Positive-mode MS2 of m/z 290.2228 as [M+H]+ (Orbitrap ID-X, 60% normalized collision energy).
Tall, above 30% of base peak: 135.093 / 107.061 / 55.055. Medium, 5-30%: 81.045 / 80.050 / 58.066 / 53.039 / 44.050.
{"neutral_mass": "289.2154", "precursor_ion": "C17H28N3O+", "formula": "C17H27N3O", "rdbe": "6", "smiles": "CN(CC1CCCCC1)C(=O)Cn1cc(C2CCC2)cn1"}
